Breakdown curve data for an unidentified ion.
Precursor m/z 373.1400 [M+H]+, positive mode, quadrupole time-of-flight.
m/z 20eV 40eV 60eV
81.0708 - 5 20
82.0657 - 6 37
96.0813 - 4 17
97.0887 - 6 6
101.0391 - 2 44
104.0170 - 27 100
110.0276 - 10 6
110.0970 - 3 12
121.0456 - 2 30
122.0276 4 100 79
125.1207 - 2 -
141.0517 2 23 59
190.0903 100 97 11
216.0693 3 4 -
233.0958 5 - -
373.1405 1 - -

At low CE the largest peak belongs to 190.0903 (C8H16NO2S+); by high CE, 104.0170 (C3H6NOS+) is largest.
What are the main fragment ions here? 190.0903 C8H16NO2S+; 141.0517 C8H7F2+; 122.0276 C3H8NO2S+; 110.0970 C7H12N+; 104.0170 C3H6NOS+; 101.0391 C8H5+; 96.0813 C6H10N+; 82.0657 C5H8N+. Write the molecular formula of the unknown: C17H22F2N2O3S. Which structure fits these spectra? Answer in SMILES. CC(NC(=O)N1CCC2(CCC2)S(=O)(=O)CC1)c1cccc(F)c1F.
